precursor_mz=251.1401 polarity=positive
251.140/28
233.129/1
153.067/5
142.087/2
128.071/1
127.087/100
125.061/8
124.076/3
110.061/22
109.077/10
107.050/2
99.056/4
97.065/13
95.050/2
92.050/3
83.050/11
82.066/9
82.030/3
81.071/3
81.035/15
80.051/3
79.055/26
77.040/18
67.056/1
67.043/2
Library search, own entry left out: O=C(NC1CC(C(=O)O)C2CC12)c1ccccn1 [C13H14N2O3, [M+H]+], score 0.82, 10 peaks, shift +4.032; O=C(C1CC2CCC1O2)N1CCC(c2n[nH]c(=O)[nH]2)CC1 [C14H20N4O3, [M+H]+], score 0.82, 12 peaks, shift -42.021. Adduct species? [M+H]+. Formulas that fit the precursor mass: C10H19FN2O4 (-0.2 ppm), C12H23ClO3 (-3.0 ppm), C13H18N2O3 (+4.3 ppm), C13H18F4 (-6.6 ppm), C8H19ClN6O (+7.7 ppm); 10 CHNOPSFCl formulas within 10 ppm. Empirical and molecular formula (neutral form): C13H18N2O3. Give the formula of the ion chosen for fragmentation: C13H19N2O3+. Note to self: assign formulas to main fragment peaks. 127.087 C6H11N2O+, 79.055 C6H7+, 77.040 C6H5+. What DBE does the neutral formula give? 6. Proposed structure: n1oc(C2CC3CCC2O3)nc1C1CCOCC1. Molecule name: rac-5-[(1R,2S,4S)-7-oxabicyclo[2.2.1]heptan-2-yl]-3-(oxan-4-yl)-1,2,4-oxadiazole. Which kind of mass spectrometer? Bruker timsTOF Pro 2. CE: stepped 20/40/60 eV. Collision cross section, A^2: 153.7.
